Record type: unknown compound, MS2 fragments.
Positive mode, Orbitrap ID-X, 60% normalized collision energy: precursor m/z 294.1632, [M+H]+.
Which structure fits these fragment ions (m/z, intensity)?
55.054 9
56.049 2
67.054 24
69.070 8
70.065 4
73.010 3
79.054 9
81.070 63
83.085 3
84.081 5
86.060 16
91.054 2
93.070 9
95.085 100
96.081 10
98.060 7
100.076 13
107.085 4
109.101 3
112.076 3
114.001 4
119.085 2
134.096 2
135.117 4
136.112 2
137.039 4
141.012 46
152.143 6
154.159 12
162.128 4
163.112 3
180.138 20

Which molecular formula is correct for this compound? C15H23N3OS
Top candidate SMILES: C1CCCCC12CCCN(C(=O)Nc1nc(C)cs1)C2
